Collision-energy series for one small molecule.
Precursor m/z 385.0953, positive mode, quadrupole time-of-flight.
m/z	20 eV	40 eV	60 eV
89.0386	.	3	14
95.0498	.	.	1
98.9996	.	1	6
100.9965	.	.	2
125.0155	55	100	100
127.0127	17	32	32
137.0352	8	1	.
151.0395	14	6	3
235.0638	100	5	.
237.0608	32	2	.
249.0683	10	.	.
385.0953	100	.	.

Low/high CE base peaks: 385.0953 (C20H18ClN2O4+) / 125.0155 (C7H6Cl+).
Which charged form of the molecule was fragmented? [M+H]+
Fragment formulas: 235.0638 C12H12ClN2O+, 151.0395 C8H7O3+, 125.0155 C7H6Cl+, 89.0386 C7H5+
Anyone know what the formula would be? C20H17ClN2O4
Structure, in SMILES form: COc1ccc(C(=O)Nc2ccc(=O)n(Cc3ccccc3Cl)c2)c(O)c1
